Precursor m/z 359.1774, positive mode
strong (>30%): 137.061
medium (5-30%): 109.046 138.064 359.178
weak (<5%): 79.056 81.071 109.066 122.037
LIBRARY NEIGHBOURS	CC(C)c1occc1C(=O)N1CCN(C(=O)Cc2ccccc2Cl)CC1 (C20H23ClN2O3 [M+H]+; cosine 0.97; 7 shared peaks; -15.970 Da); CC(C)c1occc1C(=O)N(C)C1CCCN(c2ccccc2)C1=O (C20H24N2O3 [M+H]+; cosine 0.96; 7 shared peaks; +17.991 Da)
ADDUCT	[M+H]+
FORMULA	C20H23FN2O3
SMILES	c1cccc(F)c1CC(=O)N1CCN(C(=O)c2ccoc2C(C)C)CC1
INSTRUMENT	Bruker timsTOF Pro 2
COLLISION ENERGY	stepped 20/40/60 eV
CCS	185.2
